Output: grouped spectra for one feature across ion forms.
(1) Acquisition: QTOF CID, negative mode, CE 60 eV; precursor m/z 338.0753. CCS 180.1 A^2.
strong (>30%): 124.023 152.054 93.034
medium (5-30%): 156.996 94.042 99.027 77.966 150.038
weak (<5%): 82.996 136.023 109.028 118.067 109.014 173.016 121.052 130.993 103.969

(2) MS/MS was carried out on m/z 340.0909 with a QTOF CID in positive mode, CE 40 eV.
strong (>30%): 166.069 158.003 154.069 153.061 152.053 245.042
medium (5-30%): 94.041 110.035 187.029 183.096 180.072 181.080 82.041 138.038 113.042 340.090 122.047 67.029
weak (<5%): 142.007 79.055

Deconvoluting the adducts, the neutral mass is 339.0826 from 338.0753 as [M-H]-; 339.0836 from 340.0909 as [M+H]+.
1. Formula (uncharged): C13H17N5O2S2
2. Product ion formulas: from the [M-H]- precursor, 156.996 C4H3N3O2S-; 152.054 C8H10NS-; 124.023 C6H6NS-; 94.042 C4H4N3-; 77.966 NO2S-
3. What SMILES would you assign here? C1CCCc2sc(CCNS(=O)(=O)c3cnc(N)nc3)nc21
